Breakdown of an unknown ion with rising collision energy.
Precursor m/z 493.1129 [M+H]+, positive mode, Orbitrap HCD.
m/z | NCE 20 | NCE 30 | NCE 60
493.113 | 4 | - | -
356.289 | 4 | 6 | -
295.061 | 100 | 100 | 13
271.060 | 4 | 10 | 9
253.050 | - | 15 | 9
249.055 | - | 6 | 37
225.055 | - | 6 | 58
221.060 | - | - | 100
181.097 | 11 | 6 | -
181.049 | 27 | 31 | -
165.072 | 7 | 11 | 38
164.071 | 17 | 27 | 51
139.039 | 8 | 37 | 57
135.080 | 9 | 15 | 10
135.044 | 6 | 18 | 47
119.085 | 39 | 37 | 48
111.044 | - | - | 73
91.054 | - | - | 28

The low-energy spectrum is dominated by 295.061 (C17H11O5+), the high-energy spectrum by 221.060 (C15H9O2+).
Q: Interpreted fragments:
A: 295.061 C17H11O5+; 249.055 C16H9O3+; 225.055 C14H9O3+; 221.060 C15H9O2+; 181.049 C9H9O4+; 135.044 C8H7O2+; 111.044 C6H7O2+; 91.054 C7H7+
Q: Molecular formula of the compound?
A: C26H20O10
Q: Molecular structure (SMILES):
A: Oc1cc(-c2cc3c(C=CC(=O)OC(Cc4ccc(O)c(O)c4)C(=O)O)ccc(O)c3o2)ccc1O
Q: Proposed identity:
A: Salvianolic acid C
